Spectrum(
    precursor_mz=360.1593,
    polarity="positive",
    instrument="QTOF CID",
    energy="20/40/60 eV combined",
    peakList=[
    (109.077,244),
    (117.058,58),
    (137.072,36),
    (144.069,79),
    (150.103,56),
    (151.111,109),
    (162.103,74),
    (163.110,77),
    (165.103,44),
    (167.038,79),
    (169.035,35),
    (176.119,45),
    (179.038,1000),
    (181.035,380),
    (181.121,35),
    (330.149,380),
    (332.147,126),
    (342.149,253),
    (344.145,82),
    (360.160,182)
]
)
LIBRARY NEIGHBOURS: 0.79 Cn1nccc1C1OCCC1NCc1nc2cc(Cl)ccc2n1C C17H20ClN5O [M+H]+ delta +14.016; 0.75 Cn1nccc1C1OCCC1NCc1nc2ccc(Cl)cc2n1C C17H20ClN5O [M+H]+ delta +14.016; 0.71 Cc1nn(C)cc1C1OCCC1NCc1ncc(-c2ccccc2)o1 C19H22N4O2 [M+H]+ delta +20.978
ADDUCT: [M+H]+
NEUTRAL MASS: 359.1513
FORMULA: C18H22ClN5O
FRAGMENTS: 342.149 C18H21ClN5+, 330.149 C17H21ClN5+, 179.038 C9H8ClN2+
RDBE: 10
SMILES: Cc1c(C2OCCC2NCc2nc3cc(Cl)ccc3n2C)cnn1C
